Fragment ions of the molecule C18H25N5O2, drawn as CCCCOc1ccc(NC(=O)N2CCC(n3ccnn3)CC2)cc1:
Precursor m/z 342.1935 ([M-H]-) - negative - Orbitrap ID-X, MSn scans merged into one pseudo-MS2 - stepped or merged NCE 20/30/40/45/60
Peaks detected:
Large [30-100%] | 134.025 285.123 342.193
Medium [5-30%] | 68.025 78.035 106.030 118.030 241.109
